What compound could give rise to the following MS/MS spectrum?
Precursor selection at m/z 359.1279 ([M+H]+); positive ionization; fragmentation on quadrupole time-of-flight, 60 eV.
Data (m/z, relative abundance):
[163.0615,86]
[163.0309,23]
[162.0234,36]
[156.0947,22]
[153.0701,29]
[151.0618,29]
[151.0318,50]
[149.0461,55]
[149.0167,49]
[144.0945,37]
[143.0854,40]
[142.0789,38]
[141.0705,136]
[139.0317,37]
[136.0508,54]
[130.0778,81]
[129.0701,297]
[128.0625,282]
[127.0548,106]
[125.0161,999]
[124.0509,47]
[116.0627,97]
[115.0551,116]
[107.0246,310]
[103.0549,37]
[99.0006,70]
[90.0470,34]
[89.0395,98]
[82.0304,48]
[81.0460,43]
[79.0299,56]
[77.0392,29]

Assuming [M+H]+, what neutral mass results? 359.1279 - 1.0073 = 358.1206 Da.
Mass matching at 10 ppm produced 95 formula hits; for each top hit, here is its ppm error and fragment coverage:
C13H16F2N6O4 +1.4 ppm, 100%
C16H18N6O2S -1.6 ppm, 100%
C18H19ClN4O2 +2.7 ppm, 100%
Tied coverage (C18H19ClN4O2 / C13H16F2N6O4). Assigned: C18H19ClN4O2 | +2.7 ppm | RDBE 11
So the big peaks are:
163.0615 C7H7N4O+, loss of C11H13ClO
141.0705 C11H9+, loss of C7H11ClN4O2
129.0701 C10H9+, loss of C8H11ClN4O2
128.0625 C10H8+, loss of C8H12ClN4O2
127.0548 C10H7+, loss of C8H13ClN4O2
125.0161 C7H6Cl+, loss of C11H14N4O2; chlorobenzyl
116.0627 C9H8+, loss of C9H12ClN4O2
115.0551 C9H7+, loss of C9H13ClN4O2
89.0395 C7H5+, loss of C11H15ClN4O2
This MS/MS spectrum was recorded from Cc1noc2ncnc(NCC3(c4cccc(Cl)c4)CCOCC3)c12, which has the formula C18H19ClN4O2.
